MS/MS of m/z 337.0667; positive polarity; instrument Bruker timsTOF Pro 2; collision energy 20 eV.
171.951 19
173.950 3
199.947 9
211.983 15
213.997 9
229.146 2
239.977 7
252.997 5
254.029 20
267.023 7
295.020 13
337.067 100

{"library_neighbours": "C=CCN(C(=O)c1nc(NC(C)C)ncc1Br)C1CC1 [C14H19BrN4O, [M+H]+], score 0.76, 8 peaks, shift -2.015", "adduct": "[M+H]+", "neutral_mass": "336.0586", "formula": "C14H17BrN4O", "precursor_ion": "C14H18BrN4O+", "smiles": "c1(C(=O)N(CC#C)C2CC2)nc(NC(C)C)ncc1Br"}
